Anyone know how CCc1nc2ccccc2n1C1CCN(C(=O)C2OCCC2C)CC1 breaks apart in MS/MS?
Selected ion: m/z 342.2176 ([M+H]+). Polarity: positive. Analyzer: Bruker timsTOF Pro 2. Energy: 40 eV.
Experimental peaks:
strong, over 30% at m/z 84.082 [C5H10N+]	85.066 [C5H9O+]	147.092 [C9H11N2+].
weak, up to 5% at m/z 132.069 [C8H8N2+]	342.218 [C20H28N3O2+].
